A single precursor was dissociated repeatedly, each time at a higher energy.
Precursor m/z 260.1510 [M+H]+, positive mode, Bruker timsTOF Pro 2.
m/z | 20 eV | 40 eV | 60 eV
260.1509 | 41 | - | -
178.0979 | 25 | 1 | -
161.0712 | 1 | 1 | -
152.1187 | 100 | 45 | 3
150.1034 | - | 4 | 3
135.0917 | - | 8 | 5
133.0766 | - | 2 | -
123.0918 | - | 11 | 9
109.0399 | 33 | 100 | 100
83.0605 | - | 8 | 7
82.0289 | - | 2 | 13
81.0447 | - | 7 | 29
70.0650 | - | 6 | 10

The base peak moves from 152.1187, C8H14N3+, at the lowest energy to 109.0399, C5H5N2O+, at the highest.
Q: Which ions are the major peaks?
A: 178.0979 C9H12N3O+, 152.1187 C8H14N3+, 123.0918 C7H11N2+, 109.0399 C5H5N2O+, 82.0289 C4H4NO+, 81.0447 C4H5N2+, 70.0650 C4H8N+
Q: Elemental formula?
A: C13H17N5O
Q: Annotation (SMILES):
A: Cc1[nH]ncc1C(=O)N1CCCC(c2ccn[nH]2)C1
